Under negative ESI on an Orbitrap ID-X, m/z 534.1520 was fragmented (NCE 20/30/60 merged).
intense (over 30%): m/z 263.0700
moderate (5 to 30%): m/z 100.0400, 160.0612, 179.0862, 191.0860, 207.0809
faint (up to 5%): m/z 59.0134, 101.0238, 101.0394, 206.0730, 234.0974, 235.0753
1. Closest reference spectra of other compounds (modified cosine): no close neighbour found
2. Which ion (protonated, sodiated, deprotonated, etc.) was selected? [M+Cl]-
3. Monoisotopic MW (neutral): 499.1842
4. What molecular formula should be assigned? C26H29NO9
5. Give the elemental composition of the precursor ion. C26H29ClNO9-
6. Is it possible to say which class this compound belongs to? Organooxygen compounds / Carbohydrates and carbohydrate conjugates
7. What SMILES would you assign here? COCC1OC(OC2OC(=O)C(C(O)c3ccccc3)=C2c2ccccc2)C(NC(C)=O)C(O)C1O
